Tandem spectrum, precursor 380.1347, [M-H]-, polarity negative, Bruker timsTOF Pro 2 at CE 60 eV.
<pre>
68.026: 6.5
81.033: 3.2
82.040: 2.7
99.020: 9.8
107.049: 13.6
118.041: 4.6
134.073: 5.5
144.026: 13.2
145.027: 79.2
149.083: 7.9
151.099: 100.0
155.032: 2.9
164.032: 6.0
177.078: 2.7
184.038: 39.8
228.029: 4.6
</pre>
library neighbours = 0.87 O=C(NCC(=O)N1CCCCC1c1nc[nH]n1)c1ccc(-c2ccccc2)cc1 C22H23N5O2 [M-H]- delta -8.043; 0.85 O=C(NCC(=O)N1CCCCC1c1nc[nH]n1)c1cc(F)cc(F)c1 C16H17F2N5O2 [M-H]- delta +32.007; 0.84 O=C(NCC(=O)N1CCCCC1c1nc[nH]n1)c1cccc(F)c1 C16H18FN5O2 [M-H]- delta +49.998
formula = C17H18F3N5O2
fragments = 184.038 C9H5F3N-, 151.099 C7H11N4-, 145.027 C7H4F3-, 107.049 C7H7O-, 99.020 C3H3N2O2-
name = N-{2-oxo-2-[2-(1H-1,2,4-triazol-3-yl)piperidin-1-yl]ethyl}-4-(trifluoromethyl)benzamide
smiles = C(NC(=O)c1ccc(C(F)(F)F)cc1)C(=O)N1CCCCC1c1nc[nH]n1
